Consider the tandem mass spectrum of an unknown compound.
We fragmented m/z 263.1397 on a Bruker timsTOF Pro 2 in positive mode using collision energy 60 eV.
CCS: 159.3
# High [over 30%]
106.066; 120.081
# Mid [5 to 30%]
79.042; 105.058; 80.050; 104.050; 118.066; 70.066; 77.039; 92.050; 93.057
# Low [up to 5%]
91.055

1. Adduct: [M+H]+
2. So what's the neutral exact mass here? 262.1317
3. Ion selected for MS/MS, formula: C14H19N2O3+
4. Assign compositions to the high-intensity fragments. 120.081 C8H10N+, 118.066 C8H8N+, 106.066 C7H8N+, 105.058 C7H7N+, 104.050 C7H6N+, 80.050 C5H6N+, 79.042 C5H5N+, 70.066 C4H8N+
5. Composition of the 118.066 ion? C8H8N+
6. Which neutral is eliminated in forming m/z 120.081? C6H9NO3
7. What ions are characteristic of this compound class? 70.066 = pyrrolinium (proline/pyrrolidine immonium)
8. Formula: C14H18N2O3
9. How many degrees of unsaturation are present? 7
10. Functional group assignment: carboxylic acid, amide, pyridine, pyrrolidine
11. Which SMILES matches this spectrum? CC(CC(=O)N1CCCC1C(=O)O)c1ccncc1
